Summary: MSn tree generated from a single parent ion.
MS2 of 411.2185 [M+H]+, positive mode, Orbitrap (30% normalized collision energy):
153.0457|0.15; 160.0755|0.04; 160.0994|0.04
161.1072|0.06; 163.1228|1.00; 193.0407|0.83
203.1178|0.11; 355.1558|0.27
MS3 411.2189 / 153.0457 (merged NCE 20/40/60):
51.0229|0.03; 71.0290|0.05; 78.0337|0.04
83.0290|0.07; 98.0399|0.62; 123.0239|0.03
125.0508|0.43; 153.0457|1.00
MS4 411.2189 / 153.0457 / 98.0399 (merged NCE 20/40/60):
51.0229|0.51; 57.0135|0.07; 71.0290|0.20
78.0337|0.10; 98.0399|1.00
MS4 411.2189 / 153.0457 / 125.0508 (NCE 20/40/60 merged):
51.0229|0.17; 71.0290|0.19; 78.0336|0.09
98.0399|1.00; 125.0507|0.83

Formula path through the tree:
C23H28FN4O2+, minus C16H22N2O gives C7H6FN2O+, minus C2HNO gives C5H5FN+
C23H28FN4O2+, minus C16H22N2O gives C7H6FN2O+, minus CO gives C6H6FN2+
Question: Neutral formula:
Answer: C23H27FN4O2
Question: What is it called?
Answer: 2-TERT-BUTYL-6-FLUORO-1-[2-OXO-2-(4-PHENYLPIPERAZIN-1-YL)ETHYL]-2,3-DIHYDRO-1H-INDAZOL-3-ONE
Question: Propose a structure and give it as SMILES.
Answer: CC(C)(C)n1c(=O)c2ccc(F)cc2n1CC(=O)N1CCN(c2ccccc2)CC1
